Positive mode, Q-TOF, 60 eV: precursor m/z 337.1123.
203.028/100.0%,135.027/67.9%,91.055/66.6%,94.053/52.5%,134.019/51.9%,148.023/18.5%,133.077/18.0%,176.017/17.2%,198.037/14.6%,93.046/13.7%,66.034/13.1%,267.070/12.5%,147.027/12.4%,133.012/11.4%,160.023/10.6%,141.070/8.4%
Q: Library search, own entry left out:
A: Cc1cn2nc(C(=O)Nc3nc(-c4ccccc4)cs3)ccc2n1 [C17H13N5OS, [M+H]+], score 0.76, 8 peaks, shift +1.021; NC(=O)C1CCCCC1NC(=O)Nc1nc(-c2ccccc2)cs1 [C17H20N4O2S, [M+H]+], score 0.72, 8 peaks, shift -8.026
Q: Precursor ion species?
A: [M+H]+
Q: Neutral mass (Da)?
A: 336.1045
Q: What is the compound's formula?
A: C18H16N4OS
Q: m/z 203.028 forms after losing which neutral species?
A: C8H10N2
Q: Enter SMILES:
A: C=CCN(C(=O)c1cc(C)ncn1)c1nc(-c2ccccc2)cs1
